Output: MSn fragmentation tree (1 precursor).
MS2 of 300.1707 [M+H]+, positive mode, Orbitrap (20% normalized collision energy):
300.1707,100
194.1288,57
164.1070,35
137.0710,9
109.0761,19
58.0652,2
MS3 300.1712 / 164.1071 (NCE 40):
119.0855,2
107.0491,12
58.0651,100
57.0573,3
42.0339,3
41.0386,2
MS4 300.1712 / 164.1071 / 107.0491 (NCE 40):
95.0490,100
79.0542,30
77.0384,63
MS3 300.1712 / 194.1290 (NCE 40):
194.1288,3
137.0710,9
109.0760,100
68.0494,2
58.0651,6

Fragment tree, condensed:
C17H22N3O2+, minus C7H8N2O gives C10H14NO+, minus C3H7N gives C7H7O+
C17H22N3O2+, minus C7H6O gives C10H16N3O+
{"formula": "C17H21N3O2", "smiles": "C1(C)CN(C(=O)Cc2c(C)n[nH]c2C)Cc2ccccc2O1"}
